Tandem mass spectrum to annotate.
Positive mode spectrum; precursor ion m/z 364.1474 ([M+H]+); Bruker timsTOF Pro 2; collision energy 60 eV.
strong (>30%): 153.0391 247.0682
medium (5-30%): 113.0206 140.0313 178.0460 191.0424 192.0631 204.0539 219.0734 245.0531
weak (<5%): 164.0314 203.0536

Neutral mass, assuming [M+H]+: 364.1474 - 1.0073 = 363.1401 Da.
Neutral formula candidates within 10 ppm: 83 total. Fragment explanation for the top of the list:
C13H17N9O4 -0.6 ppm, 98%
C18H19F2N3O3 +1.9 ppm, 98%
C12H21N5O8 +3.1 ppm, 98%
While C18H19F2N3O3 and C13H17N9O4 explain an equal share of the peaks, the assignment goes to C18H19F2N3O3 (+1.9 ppm, RDBE 10).
Top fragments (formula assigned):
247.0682 C13H9F2N2O+, loss of C5H11NO2
245.0531 C13H7F2N2O+, loss of C5H13NO2
219.0734 C12H9F2N2+, loss of C6H11NO3
191.0424 C10H5F2N2+, loss of C8H15NO3
113.0206 C6H3F2+, loss of C12H17N3O3
Structure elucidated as O=C(NCC1COCCO1)c1nn(-c2ccc(F)c(F)c2)c2c1CCC2; its formula is C18H19F2N3O3.
